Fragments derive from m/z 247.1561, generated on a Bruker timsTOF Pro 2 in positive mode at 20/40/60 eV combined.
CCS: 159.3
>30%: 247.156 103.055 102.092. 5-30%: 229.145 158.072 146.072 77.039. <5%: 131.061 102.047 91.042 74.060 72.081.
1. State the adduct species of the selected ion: [M+H]+
2. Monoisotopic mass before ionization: 246.1481
3. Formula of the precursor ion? C13H19N4O+
4. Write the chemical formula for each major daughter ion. 229.145 C13H17N4+, 158.072 C9H8N3+, 146.072 C8H8N3+, 102.092 C5H12NO+, 77.039 C6H5+
5. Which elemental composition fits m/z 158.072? C9H8N3+
6. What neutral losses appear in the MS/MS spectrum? H2O (water) to 229.145
7. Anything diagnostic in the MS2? 77.039 = phenyl
8. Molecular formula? C13H18N4O
9. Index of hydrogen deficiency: 7
10. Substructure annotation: alcohol, tertiary amine, benzene ring
11. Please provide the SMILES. CCN(CCO)Cc1ncn(-c2ccccc2)n1
12. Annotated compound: 2-{ethyl[(1-phenyl-1H-1,2,4-triazol-3-yl)methyl]amino}ethan-1-ol
